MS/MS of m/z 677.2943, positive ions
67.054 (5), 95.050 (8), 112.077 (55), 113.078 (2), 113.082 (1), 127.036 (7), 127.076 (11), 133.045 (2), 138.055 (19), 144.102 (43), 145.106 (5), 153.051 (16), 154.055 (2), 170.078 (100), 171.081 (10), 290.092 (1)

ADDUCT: [2M+H]+
NEUTRAL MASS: 338.1442
FORMULA: C17H20F2N2O3
FRAGMENTS: 144.102 C7H14NO2+; 138.055 C7H8NO2+; 112.077 C6H10NO+
RDBE: 8
GROUPS: ester, methoxy, urea, benzene ring, aryl fluoride
SMILES: COC(=O)C1CCC(NC(=O)NC2CC2c2c(F)cccc2F)C1
INSTRUMENT: Bruker timsTOF Pro 2
COLLISION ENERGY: 60 eV
CCS: 260.1
